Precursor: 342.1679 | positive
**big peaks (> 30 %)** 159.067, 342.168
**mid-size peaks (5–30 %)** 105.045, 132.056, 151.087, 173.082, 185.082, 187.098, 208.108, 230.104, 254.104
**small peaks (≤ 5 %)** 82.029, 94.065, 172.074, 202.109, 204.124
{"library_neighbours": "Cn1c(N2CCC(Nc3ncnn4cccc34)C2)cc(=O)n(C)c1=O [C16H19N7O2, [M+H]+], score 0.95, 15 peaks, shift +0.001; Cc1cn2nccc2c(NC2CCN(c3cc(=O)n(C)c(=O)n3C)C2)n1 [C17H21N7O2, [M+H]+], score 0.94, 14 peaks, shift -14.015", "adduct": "[M+H]+", "formula": "C16H19N7O2", "fragments": "187.098 C10H11N4+, 159.067 C8H7N4+, 132.056 C7H6N3+", "smiles": "n12ccnc(NC3CCN(c4cc(=O)n(C)c(=O)n4C)C3)c1ccn2", "instrument": "Bruker timsTOF Pro 2", "collision_energy": "stepped 20/40/60 eV", "ccs": "180.8"}
